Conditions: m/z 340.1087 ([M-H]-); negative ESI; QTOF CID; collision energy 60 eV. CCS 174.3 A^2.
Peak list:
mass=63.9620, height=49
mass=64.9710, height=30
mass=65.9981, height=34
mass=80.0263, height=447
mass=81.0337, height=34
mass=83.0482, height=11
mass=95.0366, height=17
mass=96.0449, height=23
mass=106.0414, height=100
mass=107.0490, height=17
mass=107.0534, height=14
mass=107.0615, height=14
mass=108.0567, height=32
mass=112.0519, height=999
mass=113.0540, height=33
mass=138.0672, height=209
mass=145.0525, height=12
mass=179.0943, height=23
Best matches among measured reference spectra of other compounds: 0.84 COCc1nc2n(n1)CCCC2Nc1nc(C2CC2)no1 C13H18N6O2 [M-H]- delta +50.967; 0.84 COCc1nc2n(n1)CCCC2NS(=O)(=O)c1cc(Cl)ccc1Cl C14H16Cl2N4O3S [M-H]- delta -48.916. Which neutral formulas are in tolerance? C18H19ClF3N (+0.5 ppm), C13H19N5O4S (+0.6 ppm), C14H20F4NO2P (-2.4 ppm); 62 CHNOPSFCl formulas within 10 ppm. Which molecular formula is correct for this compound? C13H19N5O4S. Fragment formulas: 138.0672 C6H8N3O-; 112.0519 C4H6N3O-; 80.0263 C3H2N3-. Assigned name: N-[2-(methoxymethyl)-5H,6H,7H,8H-[1,2,4]triazolo[1,5-a]pyridin-8-yl]-3,5-dimethyl-1,2-oxazole-4-sulfonamide. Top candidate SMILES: COCc1nc2n(n1)CCCC2NS(=O)(=O)c1c(C)noc1C.
